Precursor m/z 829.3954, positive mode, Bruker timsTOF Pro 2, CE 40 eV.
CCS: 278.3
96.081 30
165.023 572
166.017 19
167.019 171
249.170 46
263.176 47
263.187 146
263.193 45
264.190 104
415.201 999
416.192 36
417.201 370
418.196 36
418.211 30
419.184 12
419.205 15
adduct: [2M+H]+
neutral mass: 414.1935
formula: C21H27ClN6O
smiles: c1cc(Cl)cn2c(CN3CCCC(n4ncc(N(C)C(C)C)cc4=O)C3)cnc12
